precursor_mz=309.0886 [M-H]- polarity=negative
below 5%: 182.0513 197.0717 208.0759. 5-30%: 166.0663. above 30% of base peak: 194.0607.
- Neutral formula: C17H14N2O4
- Precursor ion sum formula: C17H13N2O4-
- Exercise: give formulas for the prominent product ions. 194.0607 C13H8NO-; 166.0663 C12H8N-
- What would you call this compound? (2R)-2-{[2-(furan-2-yl)quinolin-4-yl]formamido}propanoic acid
- Suggested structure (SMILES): CC(NC(=O)c1cc(-c2ccco2)nc2ccccc12)C(=O)O
- Which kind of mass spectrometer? Bruker timsTOF Pro 2
- Which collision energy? 40 eV
- CCS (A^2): 255.4
